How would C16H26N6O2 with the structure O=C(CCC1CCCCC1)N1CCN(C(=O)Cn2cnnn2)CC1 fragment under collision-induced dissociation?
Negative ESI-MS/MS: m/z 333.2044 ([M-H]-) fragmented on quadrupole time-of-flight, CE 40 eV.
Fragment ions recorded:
Product m/z | abundance | assignment
137.097 | 20 | C9H13O-
154.124 | 100 | C9H16NO-
168.139 | 99 | C10H18NO-
180.139 | 9 | C11H18NO-
221.168 | 10 | 
223.181 | 58 | C13H23N2O-
